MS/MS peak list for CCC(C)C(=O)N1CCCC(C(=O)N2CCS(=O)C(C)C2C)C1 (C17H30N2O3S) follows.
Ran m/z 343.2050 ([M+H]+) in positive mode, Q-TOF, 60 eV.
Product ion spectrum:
148.079:7 [C6H14NOS+]  130.070:3 [C6H12NS+]  119.049:3 [C8H7O+]  112.076:51 [C6H10NO+]
91.054:5  87.026:11 [C4H7S+]  84.081:100 [C5H10N+]  77.006:3 [C2H5OS+]
72.081:3 [C4H10N+]  70.065:5 [C4H8N+]  69.070:5 [C5H9+]
